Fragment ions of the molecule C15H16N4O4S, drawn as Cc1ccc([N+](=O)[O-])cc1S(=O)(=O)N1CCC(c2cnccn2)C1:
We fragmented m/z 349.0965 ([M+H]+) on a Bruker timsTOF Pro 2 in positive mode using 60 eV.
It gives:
89.0393 (7)
90.0471 (7)
94.0541 (6)
106.0526 (8)
107.0607 (100)
119.0610 (55)
121.0770 (10)
148.0879 (7)
CCS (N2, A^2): 178.5
